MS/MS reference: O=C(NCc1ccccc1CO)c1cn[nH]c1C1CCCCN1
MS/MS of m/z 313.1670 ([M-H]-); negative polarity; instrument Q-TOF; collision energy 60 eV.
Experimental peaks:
| m/z | rel. int. | ion |
|---|---|---|
| 67.0306 | 63 | C3H3N2- |
| 92.0255 | 26 | C4H2N3- |
| 93.0466 | 26 | C5H5N2- |
| 106.0536 | 69 | C6H6N2- |
| 116.0500 | 30 | C8H6N- |
| 120.0193 | 32 | C5H2N3O- |
| 148.0874 | 90 | C8H10N3- |
| 150.1034 | 100 | C8H12N3- |
CCS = 178.6
